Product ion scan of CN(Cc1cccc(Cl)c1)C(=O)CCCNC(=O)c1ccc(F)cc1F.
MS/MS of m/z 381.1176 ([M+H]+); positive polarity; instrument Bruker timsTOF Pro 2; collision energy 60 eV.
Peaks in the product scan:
89.039 (4)
113.020 (28)
125.016 (57)
141.015 (100)
Ion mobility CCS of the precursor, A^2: 190.4
